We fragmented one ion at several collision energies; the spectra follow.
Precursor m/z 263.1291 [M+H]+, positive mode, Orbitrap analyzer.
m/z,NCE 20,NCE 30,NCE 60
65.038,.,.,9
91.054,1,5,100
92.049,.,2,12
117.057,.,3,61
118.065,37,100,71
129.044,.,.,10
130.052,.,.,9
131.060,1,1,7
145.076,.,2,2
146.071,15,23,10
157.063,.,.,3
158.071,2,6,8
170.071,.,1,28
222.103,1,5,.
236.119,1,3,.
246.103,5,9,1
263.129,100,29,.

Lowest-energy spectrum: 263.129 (C16H15N4+) on top. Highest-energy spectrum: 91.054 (C7H7+) on top.
1. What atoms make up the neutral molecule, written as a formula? C16H14N4
2. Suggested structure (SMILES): c1cncc(C2CC2Nc2ncnc3ccccc23)c1
